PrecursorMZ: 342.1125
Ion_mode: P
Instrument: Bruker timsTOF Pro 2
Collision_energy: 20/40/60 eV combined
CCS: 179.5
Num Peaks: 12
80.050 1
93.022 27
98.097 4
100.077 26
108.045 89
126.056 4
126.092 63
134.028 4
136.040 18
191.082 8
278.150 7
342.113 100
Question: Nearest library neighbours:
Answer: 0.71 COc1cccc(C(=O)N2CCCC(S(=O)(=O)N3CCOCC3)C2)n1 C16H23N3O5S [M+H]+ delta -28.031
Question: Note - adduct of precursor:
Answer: [M+H]+
Question: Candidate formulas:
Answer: C7H16F5N7OS (-1.5 ppm), C14H19N3O5S (+2.0 ppm), C15H21ClN3O2P (-2.3 ppm), C11H17F6NO4 (-2.8 ppm), C12H13F6N5 (-6.7 ppm); 76 CHNOPSFCl formulas within 10 ppm
Question: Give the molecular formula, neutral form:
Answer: C14H19N3O5S
Question: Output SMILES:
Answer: COc1cccc(C(=O)N2CC(S(=O)(=O)N3CCOCC3)C2)n1
